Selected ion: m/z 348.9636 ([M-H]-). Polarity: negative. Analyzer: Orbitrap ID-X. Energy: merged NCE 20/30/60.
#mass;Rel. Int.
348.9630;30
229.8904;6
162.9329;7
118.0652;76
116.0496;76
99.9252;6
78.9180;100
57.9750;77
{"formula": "C14H11BrN2O2S", "diagnostic_ions": "78.9180 = bromide", "groups": "amide, aniline nitrogen, benzene ring, furan, aryl bromide", "smiles": "C(=O)(NC(=S)N1CCc2ccccc21)c1ccc(Br)o1"}
